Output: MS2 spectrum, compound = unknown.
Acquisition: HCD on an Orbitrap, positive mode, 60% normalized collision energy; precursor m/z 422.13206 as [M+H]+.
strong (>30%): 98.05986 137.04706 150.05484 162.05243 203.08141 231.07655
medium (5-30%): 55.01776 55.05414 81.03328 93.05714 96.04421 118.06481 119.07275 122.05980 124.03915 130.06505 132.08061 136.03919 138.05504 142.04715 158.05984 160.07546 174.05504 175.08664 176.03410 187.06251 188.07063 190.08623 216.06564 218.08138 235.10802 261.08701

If [M+H]+ is correct, the neutral compound is 422.13206 - 1.0073 = 421.1248 Da.
formula_candidates=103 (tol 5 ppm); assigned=C20H18F3N3O4; error=-0.4 ppm; rdbe=12
Fragments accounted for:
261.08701 C13H13N2O4+, loss of C7H6F3N
231.07655 C12H11N2O3+, loss of C8H8F3NO
218.08138 C12H12NO3+, loss of C8H7F3N2O
203.08141 C11H11N2O2+, loss of C9H8F3NO2
188.07063 C11H10NO2+, loss of C9H9F3N2O2
162.05243 C7H7F3N+, loss of C13H12N2O4
150.05484 C8H8NO2+, loss of C12H11F3N2O2
137.04706 C7H7NO2+, loss of C13H12F3N2O2
98.05986 C5H8NO+, loss of C15H11F3N2O3
Proposed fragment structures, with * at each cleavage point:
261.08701 *C(=O)NCC1CC(=O)N(c2ccc3c(c2)OCO3)C1
231.07655 *NCC1CC(=O)N(c2ccc3c(c2)OCO3)C1
218.08138 *CC1CC(=O)N(c2ccc3c(c2)OCO3)C1
162.05243 *Nc1cccc(C(F)(F)F)c1
Spectrum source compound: O=C(NCC1CC(=O)N(c2ccc3c(c2)OCO3)C1)Nc1cccc(C(F)(F)F)c1, C20H18F3N3O4.
